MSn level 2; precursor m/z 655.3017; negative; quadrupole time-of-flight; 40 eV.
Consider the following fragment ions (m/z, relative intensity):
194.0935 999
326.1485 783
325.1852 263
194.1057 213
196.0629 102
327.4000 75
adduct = [2M-H]-
formula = C17H20N4O3
smiles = Cc1cnccc1NC(=O)NC1CCN(C(=O)c2ccco2)CC1
